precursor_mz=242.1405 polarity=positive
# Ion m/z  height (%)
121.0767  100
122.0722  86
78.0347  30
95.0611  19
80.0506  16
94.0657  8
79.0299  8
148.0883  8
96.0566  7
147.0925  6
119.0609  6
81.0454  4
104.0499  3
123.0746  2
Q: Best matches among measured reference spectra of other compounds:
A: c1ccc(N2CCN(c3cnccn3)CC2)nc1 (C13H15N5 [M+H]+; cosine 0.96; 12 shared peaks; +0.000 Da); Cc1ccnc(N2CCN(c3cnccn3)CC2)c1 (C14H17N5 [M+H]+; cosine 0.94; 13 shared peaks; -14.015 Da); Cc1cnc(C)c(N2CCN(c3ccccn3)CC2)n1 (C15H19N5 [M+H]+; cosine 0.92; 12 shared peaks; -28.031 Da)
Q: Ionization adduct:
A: [M+H]+
Q: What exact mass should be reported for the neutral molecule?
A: 241.1327
Q: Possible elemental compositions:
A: C13H15N5 (+2.0 ppm), C7H17F2N5O2 (-7.5 ppm), C12H19NO4 (+7.5 ppm); 8 CHNOPSFCl formulas within 10 ppm
Q: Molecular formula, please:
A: C13H15N5
Q: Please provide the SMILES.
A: c1ccc(N2CCN(c3ncccn3)CC2)nc1
Q: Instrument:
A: Bruker timsTOF Pro 2
Q: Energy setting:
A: 40 eV
Q: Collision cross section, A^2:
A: 155.1
